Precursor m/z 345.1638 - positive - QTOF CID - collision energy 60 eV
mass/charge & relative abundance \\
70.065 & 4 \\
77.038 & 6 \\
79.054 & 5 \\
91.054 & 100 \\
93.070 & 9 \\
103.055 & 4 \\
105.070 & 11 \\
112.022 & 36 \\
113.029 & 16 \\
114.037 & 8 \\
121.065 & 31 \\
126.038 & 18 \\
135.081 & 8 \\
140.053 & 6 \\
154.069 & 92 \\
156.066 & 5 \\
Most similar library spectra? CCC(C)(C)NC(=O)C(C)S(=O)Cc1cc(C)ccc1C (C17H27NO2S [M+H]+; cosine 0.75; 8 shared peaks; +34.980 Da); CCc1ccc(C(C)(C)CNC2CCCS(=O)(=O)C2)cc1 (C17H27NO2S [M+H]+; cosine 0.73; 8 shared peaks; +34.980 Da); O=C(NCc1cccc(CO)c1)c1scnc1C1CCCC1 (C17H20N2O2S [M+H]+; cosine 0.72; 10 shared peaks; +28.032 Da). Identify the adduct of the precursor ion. [M+H]+. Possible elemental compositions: C19H24N2O2S (+2.0 ppm), C18H29ClO2S (-3.4 ppm), C21H25ClO2 (+6.4 ppm), C16H28N2O2S2 (-7.8 ppm); 64 CHNOPSFCl formulas within 10 ppm. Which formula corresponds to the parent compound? C19H24N2O2S. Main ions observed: 154.069 C8H12NS+, 112.022 C5H6NS+, 91.054 C7H7+. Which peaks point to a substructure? 91.054 = benzyl/tropylium; 77.038 = phenyl. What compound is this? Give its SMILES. c1cccc(OC)c1CCC(=O)N1CCCC(c2nc(C)cs2)C1.
